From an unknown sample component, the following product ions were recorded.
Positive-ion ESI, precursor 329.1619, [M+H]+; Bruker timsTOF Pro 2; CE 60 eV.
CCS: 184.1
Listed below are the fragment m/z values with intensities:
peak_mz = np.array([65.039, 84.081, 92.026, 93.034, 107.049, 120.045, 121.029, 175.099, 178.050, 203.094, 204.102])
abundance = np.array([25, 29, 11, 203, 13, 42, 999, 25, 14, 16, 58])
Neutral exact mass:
328.1535
Formula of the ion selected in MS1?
C17H21N4O3+
Neutral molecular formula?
C17H20N4O3
Total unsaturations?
10
Proposed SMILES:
NC(=O)COc1ccc(C(=O)N2CCCC2Cn2cccn2)cc1
Any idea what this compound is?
2-(4-{2-[(1H-pyrazol-1-yl)methyl]pyrrolidine-1-carbonyl}phenoxy)acetamide
